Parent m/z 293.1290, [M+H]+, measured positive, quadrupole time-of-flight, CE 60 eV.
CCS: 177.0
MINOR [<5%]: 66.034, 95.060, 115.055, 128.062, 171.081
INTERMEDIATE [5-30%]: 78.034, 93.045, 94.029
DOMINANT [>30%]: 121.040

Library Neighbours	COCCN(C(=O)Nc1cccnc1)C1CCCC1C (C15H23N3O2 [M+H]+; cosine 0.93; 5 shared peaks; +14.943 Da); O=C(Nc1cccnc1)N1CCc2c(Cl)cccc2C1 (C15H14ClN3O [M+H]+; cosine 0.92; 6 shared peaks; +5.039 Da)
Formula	C18H16N2O2
Smiles	O=C(Cc1coc2cc3c(cc12)CCC3)Nc1cccnc1
